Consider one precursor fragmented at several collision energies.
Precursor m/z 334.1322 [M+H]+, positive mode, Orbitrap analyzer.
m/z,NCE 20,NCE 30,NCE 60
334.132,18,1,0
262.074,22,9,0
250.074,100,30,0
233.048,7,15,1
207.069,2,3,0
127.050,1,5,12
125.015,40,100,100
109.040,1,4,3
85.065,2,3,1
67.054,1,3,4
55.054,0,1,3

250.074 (C12H13ClN3O+) rules the low-energy spectrum, and 125.015 (C7H6Cl+) rules the high-energy one.
{"fragments": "262.074 C13H13ClN3O+, 250.074 C12H13ClN3O+, 233.048 C12H10ClN2O+, 125.015 C7H6Cl+", "formula": "C17H20ClN3O2", "smiles": "Cc1cc(C(=O)NCc2ccccc2Cl)n(C2CCOCC2)n1"}
